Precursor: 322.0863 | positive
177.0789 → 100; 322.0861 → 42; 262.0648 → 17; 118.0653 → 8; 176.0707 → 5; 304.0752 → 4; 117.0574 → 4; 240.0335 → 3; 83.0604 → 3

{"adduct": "[M+H]+", "neutral_mass": "321.0783", "formula": "C14H15N3O4S", "fragments": "304.0752 C14H14N3O3S+; 262.0648 C12H12N3O2S+; 177.0789 C10H11NO2+; 176.0707 C10H10NO2+; 118.0653 C8H8N+", "neutral_losses": "H2O (water) to 304.0752; C2H4O2 (acetic acid) to 262.0648", "name": "2-{1-[(2-methyl-1H-imidazol-5-yl)sulfonyl]-2,3-dihydro-1H-indol-3-yl}acetic acid", "smiles": "Cc1ncc(S(=O)(=O)N2CC(CC(=O)O)c3ccccc32)[nH]1", "instrument": "Bruker timsTOF Pro 2", "collision_energy": "20 eV", "ccs": "166.9"}
